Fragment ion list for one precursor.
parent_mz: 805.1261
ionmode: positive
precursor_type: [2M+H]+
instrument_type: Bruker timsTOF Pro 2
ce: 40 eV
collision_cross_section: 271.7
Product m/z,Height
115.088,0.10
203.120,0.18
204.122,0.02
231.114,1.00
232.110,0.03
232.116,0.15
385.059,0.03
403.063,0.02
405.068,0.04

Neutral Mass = 402.0579
Formula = C19H19BrN2O3
Groups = amide; lactam; benzene ring; aryl bromide
Smiles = O=C1NCCCC1NC(=O)C(Oc1ccc(Br)cc1)c1ccccc1
